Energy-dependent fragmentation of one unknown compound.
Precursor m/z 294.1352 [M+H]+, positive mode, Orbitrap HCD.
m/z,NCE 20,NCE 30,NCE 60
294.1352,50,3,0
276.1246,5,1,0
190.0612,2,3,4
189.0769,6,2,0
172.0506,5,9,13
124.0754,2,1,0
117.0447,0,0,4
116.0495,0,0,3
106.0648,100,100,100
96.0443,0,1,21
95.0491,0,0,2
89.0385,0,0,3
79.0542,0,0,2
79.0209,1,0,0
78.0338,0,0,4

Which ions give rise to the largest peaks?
172.0506 C9H6N3O+, 106.0648 C7H8N+
Assigned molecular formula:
C16H15N5O
Canonical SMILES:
CC(NC(=O)c1cnn(-c2ccccc2)n1)c1ccccn1
